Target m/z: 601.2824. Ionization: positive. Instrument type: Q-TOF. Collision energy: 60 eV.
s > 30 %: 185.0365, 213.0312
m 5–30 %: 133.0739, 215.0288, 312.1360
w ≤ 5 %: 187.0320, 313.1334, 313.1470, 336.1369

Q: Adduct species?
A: [2M+Na]+
Q: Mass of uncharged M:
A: 289.1460
Q: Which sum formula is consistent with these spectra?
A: C12H23N3O3S
Q: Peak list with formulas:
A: 133.0739 C6H10N2Na+
Q: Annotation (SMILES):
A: O=C1NCCCCC1NS(=O)(=O)N1CCCCCC1
